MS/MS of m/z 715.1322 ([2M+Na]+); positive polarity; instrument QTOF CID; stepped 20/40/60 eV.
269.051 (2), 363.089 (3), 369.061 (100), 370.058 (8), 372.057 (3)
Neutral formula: C13H13F3N4O2S. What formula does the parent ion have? C26H26F6N8NaO4S2+. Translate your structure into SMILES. O=C(NCCSc1ncn(-c2ccccc2)n1)OCC(F)(F)F.
